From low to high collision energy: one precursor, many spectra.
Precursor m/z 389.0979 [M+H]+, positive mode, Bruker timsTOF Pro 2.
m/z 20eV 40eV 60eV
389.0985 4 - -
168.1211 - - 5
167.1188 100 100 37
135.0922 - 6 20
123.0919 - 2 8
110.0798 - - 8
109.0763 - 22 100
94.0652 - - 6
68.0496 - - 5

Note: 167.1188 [C9H15N2O+] is the top peak at low CE, replaced by 109.0763 [C6H9N2+] once the energy is high.
1. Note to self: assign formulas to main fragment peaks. 167.1188 C9H15N2O+, 135.0922 C8H11N2+, 109.0763 C6H9N2+
2. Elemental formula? C18H21BrN4O
3. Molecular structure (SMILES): C(COC)n1nc(C)c(CNc2ccnc3cc(Br)ccc23)c1C
4. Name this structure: 7-bromo-N-{[1-(2-methoxyethyl)-3,5-dimethyl-1H-pyrazol-4-yl]methyl}quinolin-4-amine
